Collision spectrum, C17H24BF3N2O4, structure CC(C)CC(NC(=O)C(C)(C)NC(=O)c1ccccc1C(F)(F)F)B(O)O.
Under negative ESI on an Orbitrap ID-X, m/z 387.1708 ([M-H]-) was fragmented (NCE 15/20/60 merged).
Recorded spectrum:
```
42.9993;25.9
113.0776;6.4 = C5H10BO2-
180.1196;5.3
341.1075;3.8
369.1591;100.0 = C17H21BF3N2O3-
387.1698;7.8 = C17H23BF3N2O4-
```
